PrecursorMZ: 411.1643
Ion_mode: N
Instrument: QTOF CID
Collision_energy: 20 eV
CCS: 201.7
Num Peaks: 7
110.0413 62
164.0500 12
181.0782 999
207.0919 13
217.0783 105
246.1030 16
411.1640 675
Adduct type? [M-H]-
Uncharged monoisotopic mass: 412.1711
Annotation, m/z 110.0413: C6H5FN-
Elemental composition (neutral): C22H22F2N4O2
Key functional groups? amide; tertiary amine; benzene ring; piperidine; aryl fluoride
Which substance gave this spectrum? N-(3-fluorophenyl)-3-{3-[3-(4-fluorophenyl)-1,2,4-oxadiazol-5-yl]piperidin-1-yl}propanamide
Give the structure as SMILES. O=C(CCN1CCCC(c2nc(-c3ccc(F)cc3)no2)C1)Nc1cccc(F)c1
